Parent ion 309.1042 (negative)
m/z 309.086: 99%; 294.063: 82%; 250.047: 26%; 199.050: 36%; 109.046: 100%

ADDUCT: [M-H]-
CANDIDATE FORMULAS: C18H15FN2O2 (-0.9 ppm), C13H16ClFN6 (+1.9 ppm), C11H15FN8S (-3.1 ppm), C15H16F2N2O3 (-4.6 ppm); 26 CHNOPSFCl formulas within 5 ppm
FORMULA: C18H15FN2O2
SMILES: O=C(Cc1ccc(F)cc1)NCc1ccc(-c2ccoc2)nc1
INSTRUMENT: Orbitrap ID-X
COLLISION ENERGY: NCE 20/30/60 merged
